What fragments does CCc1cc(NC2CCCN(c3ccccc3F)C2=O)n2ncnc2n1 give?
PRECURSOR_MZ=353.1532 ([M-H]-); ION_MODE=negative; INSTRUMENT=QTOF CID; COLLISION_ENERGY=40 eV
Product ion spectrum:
|No.|Peak m/z|Relative intensity|Annotation|
|-----|-----|-----|-----|
|1|83.035|8||
|2|90.034|4|C6H4N-|
|3|110.041|100|C6H5FN-|
|4|118.029|13|C7H4NO-|
|5|121.051|4|C5H5N4-|
|6|147.067|59|C7H7N4-|
|7|161.083|6|C8H9N4-|
|8|162.079|66|C7H8N5-|
|9|175.098|20|C9H11N4-|
|10|186.078|19|C9H8N5-|
|11|187.100|7||
|12|200.094|14|C10H10N5-|
|13|201.063|9|C9H7N5O-|
|14|201.101|16||
|15|202.110|67|C10H12N5-|
|16|214.110|42|C11H12N5-|
|17|230.105|6|C11H12N5O-|
|18|305.115|19|C16H13N6O-|
|19|325.157|34|C17H18FN6-|
|20|353.153|10|C18H18FN6O-|
CCS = 197.4
